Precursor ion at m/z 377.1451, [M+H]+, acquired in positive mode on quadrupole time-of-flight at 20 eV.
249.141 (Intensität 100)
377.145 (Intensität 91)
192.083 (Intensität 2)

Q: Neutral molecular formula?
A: C18H21FN4O2S
Q: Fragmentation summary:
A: 249.141 C14H18FN2O+
Q: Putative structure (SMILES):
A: CC(C(=O)Nc1nccs1)N1CCCN(C(=O)c2ccc(F)cc2)CC1
